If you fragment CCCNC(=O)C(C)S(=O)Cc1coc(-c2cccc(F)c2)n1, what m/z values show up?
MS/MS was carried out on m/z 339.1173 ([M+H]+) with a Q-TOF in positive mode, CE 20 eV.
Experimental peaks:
strong (>30%): 146.0646 176.0517 226.0340
medium (5-30%): 114.0923 121.0458 123.0257 148.0573 194.0629 208.0236 321.1070
weak (<5%): 118.0687 180.0296 228.0290 233.1078 262.0348 339.1154
